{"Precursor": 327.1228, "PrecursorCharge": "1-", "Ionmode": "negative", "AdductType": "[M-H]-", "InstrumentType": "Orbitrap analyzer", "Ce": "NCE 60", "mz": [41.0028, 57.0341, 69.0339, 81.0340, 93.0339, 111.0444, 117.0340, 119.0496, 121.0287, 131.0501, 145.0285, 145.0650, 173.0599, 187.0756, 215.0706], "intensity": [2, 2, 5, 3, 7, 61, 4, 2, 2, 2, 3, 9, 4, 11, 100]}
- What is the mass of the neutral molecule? 328.1311
- Precursor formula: C19H19O5-
- Fragmentation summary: 215.0706 C13H11O3-; 187.0756 C12H11O2-; 173.0599 C11H9O2-; 145.0650 C10H9O-; 117.0340 C8H5O-; 111.0444 C6H7O2-; 93.0339 C6H5O-; 69.0339 C4H5O-
- m/z 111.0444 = C6H7O2-
- Product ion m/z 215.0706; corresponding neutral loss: C6H8O2
- Anyone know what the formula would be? C19H20O5
- What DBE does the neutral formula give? 10
- Predicted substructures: ketone, phenol, benzene ring
- Compound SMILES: O=C1CCCC(O)=C1C(C1=C(O)CCCC1=O)c1ccc(O)cc1
- Name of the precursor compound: 2,2'-(4-Hydroxybenzylidene)bis(3-hydroxy-2-cyclohexene-1-one)
